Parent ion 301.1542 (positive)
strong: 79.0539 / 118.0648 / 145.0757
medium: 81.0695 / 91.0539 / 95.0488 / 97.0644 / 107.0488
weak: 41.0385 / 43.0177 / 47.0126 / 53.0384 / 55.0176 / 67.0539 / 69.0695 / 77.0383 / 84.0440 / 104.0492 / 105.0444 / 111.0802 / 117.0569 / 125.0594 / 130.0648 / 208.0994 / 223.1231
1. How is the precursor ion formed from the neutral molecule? [M+H]+
2. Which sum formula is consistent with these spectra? C17H20N2O3
3. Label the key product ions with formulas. 145.0757 C9H9N2+; 97.0644 C6H9O+; 95.0488 C6H7O+; 81.0695 C6H9+; 79.0539 C6H7+
4. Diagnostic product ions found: 77.0383 = phenyl
5. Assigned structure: COC1CCC(C(=O)O)(n2cc(-c3ccccc3)cn2)CC1
6. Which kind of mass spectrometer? Orbitrap ID-X
7. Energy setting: NCE 60
